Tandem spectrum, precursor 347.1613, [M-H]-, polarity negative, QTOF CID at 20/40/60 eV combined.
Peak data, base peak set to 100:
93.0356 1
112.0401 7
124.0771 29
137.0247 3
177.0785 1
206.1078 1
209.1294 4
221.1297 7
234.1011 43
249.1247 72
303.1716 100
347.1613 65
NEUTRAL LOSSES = CO2 (carbon dioxide) to 303.1716
FORMULA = C18H24N2O5
SMILES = C1CCCC1N1CC(C(=O)N(C)Cc2cc(C(=O)O)c(C)o2)CC1=O
